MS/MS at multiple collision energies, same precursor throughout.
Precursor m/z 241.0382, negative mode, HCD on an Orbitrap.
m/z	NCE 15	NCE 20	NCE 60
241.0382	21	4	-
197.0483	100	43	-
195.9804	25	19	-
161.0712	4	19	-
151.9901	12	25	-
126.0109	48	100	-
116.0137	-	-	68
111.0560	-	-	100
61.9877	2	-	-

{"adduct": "[M-H]-", "fragments": "197.0483 C9H10ClN2O-, 195.9804 C8H3ClNO3-, 161.0712 C9H9N2O-, 151.9901 C7H3ClNO-, 126.0109 C6H5ClN-, 116.0137 C7H2NO-", "formula": "C10H11ClN2O3", "smiles": "O=C(Nc1ccc(Cl)c(C(=O)O)c1)N(C)C"}
